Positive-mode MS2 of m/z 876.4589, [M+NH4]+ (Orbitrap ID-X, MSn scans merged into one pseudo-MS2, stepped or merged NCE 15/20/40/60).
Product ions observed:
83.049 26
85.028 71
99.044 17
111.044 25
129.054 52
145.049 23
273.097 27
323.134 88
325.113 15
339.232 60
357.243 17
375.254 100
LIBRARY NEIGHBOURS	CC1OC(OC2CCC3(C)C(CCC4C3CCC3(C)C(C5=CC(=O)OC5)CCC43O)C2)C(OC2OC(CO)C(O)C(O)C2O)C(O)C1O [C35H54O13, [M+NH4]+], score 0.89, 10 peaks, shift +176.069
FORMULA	C42H66O18
FRAGMENTS	375.254 C23H35O4+, 323.134 C13H23O9+, 85.028 C4H5O2+
SMILES	COC1C(O)C(OC2CCC3(C)C(CCC4C3CCC3(C)C(C5=CC(=O)OC5)CCC43O)C2)OC(C)C1OC1OC(COC2OC(CO)C(O)C(O)C2O)C(O)C(O)C1O
NAME	Thevetin B
MAIN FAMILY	Apocynaceae
